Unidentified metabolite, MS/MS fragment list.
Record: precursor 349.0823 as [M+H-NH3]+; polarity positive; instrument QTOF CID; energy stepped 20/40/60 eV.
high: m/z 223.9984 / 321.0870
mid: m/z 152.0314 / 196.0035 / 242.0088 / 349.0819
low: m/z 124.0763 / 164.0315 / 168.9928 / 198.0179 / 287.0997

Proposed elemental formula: C17H17F2N3O2S
Predicted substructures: amide; benzene ring; thiazole; aryl fluoride
Annotation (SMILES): CN(C(=O)c1csc(-c2ccc(F)c(F)c2)n1)C1(C(N)=O)CCCC1
